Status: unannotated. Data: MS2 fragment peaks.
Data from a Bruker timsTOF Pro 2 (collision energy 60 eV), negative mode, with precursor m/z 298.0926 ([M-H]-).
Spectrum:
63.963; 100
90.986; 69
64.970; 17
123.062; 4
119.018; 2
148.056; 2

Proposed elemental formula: C14H18FNO3S
Annotated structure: Cc1cc(F)cc(C)c1C(=O)NCC1CCCS1(=O)=O
What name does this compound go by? N-[(1,1-dioxo-1lambda6-thiolan-2-yl)methyl]-4-fluoro-2,6-dimethylbenzamide
